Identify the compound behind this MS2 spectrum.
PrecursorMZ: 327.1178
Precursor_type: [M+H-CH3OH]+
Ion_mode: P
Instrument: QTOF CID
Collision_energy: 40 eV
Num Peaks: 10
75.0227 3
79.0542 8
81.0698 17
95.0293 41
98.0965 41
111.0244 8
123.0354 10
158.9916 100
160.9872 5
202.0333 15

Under [M+H-CH3OH]+, neutral M equals 327.1178 + 31.0189 = 358.1367 Da.
formula_candidates=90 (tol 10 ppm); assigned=C16H23FN2O4S; error=+1.3 ppm; rdbe=6
How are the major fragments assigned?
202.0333 C8H9FNO2S+, loss of C7H11NO
158.9916 C6H4FO2S+, loss of C9H16N2O
98.0965 C6H12N+, loss of C9H8FNO3S
95.0293 C6H4F+, loss of C9H16N2O3S
81.0698 C6H9+, loss of C9H11FN2O3S
79.0542 C6H7+, loss of C9H13FN2O3S
75.0227 C6H3+, loss of C9H17FN2O3S
Formula C16H23FN2O4S - structure COC(C1CC1)C(C)NC(=O)C(C)NS(=O)(=O)c1ccccc1F.
Chiral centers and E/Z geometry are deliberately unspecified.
